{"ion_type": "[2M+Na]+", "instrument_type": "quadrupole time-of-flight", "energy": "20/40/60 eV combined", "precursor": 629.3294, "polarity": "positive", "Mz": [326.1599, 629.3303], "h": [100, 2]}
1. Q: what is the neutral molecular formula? C15H21N5O2
